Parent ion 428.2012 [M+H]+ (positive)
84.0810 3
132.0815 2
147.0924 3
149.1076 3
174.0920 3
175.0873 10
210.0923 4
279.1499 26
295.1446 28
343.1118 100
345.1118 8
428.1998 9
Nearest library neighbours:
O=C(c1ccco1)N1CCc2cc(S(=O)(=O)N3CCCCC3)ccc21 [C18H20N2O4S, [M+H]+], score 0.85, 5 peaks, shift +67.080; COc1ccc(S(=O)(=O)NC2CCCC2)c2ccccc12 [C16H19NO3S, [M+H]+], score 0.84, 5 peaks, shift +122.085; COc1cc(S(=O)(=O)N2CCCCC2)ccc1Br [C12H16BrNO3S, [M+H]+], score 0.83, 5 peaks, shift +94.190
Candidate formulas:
C15H28ClF6N5 (+0.4 ppm), C23H29N3O3S (+2.2 ppm), C16H32ClFN5O3P (+5.6 ppm), C15H28ClF2N7O3 (+6.8 ppm); 120 CHNOPSFCl formulas within 10 ppm
Identify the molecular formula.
C23H29N3O3S
Which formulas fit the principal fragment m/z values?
343.1118 C18H19N2O3S+, 279.1499 C18H19N2O+, 175.0873 C10H11N2O+, 174.0920 C11H12NO+, 149.1076 C9H13N2+, 147.0924 C9H11N2+, 84.0810 C5H10N+
Neutral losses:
C5H11N (piperidine) to 343.1118
Substructures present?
amide; sulfonamide; benzene ring; pyridine; piperidine; pyrrolidine
Molecular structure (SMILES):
O=C(CCc1ccc(S(=O)(=O)N2CCCCC2)cc1)N1CCCC1c1cccnc1
Which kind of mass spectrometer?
Bruker timsTOF Pro 2
CE:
40 eV
Collision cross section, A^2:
197.1
